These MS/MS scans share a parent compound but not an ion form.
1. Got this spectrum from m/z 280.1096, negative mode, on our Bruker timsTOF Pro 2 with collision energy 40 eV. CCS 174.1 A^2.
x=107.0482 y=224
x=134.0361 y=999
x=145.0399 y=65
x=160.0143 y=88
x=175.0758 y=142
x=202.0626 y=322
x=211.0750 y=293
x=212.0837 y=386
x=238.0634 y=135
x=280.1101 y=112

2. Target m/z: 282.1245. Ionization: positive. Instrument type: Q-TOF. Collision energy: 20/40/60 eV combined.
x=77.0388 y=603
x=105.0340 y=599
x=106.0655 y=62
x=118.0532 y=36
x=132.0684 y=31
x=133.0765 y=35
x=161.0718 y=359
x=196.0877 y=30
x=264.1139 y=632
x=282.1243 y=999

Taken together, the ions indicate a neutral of 281.1169 from 280.1096 as [M-H]-; 281.1172 from 282.1245 as [M+H]+.
1. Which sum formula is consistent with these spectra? C16H15N3O2
2. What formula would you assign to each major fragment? from the [M-H]- precursor, 238.0634 C13H8N3O2-; 212.0837 C12H10N3O-; 202.0626 C10H8N3O2-; 160.0143 C7H2N3O2-; 134.0361 C6H4N3O-
3. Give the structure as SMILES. O=C(Nc1ccc(NC(=O)C2CC2)cn1)c1ccccc1
4. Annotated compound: N-(5-cyclopropaneamidopyridin-2-yl)benzamide
